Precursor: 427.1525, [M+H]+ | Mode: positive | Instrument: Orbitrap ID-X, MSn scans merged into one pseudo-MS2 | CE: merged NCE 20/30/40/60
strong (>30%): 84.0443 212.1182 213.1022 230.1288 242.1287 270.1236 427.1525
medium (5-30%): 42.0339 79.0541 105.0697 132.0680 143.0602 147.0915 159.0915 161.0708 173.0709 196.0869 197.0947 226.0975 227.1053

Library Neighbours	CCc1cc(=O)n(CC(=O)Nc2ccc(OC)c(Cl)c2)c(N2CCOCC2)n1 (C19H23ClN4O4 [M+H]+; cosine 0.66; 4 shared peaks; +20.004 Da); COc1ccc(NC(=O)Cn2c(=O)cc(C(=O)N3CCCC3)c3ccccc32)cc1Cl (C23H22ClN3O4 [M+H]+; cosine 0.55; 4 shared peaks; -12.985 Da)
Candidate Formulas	C22H23ClN4O3 (-1.5 ppm), C21H15FN10 (-3.0 ppm), C14H29F3N2O5S2 (-4.2 ppm), C18H24F2N6S2 (-4.6 ppm); 109 CHNOPSFCl formulas within 5 ppm
Formula	C22H23ClN4O3
Groups	amide, methoxy, aniline nitrogen, benzene ring, pyrimidine, aryl chloride
Smiles	COc1ccc(NC(=O)Cn2c(Nc3cc(C)cc(C)c3)nc(C)cc2=O)cc1Cl
